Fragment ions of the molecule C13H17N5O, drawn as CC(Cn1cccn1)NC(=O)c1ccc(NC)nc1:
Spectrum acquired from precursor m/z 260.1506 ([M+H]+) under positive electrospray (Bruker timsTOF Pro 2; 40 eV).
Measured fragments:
strong (>30%): 135.0562 80.0497
medium (5-30%): 107.0606
weak (<5%): 192.1140
CCS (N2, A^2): 160.1
